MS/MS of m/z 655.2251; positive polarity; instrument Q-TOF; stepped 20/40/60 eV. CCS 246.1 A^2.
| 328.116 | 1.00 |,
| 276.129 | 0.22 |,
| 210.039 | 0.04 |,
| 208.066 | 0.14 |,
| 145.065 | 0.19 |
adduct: [2M+H]+
formula: C16H16F3NO3
groups: carboxylic acid; amide; benzene ring; pyrrolidine; trifluoromethyl
smiles: c1(C(=O)N2CCC(C(=O)O)(C(F)(F)F)C2)ccc2c(c1)CCC2
